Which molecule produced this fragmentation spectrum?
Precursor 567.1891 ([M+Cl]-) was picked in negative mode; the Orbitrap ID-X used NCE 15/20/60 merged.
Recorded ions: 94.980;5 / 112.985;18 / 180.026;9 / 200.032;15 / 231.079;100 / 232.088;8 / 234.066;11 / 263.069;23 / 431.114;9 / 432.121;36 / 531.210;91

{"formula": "C29H27F3N6O", "smiles": "Cc1ccc(C(=O)Nc2ccc(CN3CCN(C)CC3)c(C(F)(F)F)c2)cc1C#Cc1cnc2[nH]ncc2c1"}
